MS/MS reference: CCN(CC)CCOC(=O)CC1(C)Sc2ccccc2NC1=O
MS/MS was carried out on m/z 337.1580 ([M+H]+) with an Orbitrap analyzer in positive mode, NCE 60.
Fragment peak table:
<peaks>
178.032	0.16
150.037	0.16
100.112	1.00
72.080	0.36
44.049	0.19
</peaks>
